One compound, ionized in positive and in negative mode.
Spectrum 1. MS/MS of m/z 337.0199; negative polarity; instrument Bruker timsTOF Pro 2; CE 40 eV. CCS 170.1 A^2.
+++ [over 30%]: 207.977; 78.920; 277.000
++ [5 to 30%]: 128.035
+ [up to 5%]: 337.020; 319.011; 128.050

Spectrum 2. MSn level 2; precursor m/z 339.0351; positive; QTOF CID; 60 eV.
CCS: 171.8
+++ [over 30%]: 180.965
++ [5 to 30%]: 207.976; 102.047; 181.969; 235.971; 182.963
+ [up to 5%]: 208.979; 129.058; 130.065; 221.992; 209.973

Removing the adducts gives 338.0272 from 337.0199 as [M-H]-, 338.0278 from 339.0351 as [M+H]+.
MolecularFormula:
C14H15BrN2O3
Annotate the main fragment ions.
from the [M-H]- precursor, 277.000 C12H10BrN2O-, 207.977 C9H7BrN-, 128.035 C5H6NO3-, 78.920 Br-
Structure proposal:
Cc1ccc(Br)c2[nH]c(C(=O)NC3COCC3O)cc12
